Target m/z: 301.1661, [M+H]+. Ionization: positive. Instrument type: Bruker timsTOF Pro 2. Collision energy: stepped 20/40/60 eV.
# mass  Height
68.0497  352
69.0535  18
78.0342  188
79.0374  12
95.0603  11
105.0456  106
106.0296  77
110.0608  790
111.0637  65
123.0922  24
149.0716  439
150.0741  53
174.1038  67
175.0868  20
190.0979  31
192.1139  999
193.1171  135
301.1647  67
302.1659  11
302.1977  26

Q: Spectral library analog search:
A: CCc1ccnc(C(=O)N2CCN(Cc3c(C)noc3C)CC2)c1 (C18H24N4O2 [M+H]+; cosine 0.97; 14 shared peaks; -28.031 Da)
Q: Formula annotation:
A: C16H20N4O2
Q: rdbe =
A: 9
Q: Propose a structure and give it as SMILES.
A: Cc1noc(C)c1CN1CCN(C(=O)c2ccccn2)CC1
